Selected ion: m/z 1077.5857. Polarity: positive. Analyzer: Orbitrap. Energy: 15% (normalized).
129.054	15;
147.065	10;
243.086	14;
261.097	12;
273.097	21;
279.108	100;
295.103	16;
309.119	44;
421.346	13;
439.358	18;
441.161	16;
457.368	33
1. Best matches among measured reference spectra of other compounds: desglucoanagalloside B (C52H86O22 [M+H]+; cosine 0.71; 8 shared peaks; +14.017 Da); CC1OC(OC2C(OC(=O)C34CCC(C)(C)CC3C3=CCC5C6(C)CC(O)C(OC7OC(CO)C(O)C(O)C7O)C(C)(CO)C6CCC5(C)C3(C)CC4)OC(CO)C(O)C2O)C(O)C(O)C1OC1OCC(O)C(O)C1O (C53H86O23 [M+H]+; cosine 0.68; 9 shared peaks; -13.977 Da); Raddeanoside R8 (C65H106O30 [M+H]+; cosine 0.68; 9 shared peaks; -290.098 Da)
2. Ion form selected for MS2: [M+H]+
3. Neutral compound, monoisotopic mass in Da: 1076.5767
4. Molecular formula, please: C53H88O22
5. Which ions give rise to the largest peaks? 457.368 C30H49O3+; 309.119 C12H21O9+; 279.108 C11H19O8+
6. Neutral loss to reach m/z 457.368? C23H40O19
7. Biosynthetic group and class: Terpenoids > Triterpenoids > Oleanane triterpenoids
8. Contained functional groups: alcohol; glycoside
9. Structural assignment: CC1OC(OC2C(OC3COC(OC4CCC5(C)C(CCC6(C)C5CCC57OCC8(CCC(C)(CO)CC85)C(O)CC67C)C4(C)C)C(OC4OC(CO)C(O)C(O)C4O)C3O)OC(CO)C(O)C2O)C(O)C(O)C1O
10. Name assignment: ardisicrenoside A
11. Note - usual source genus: Ardisia
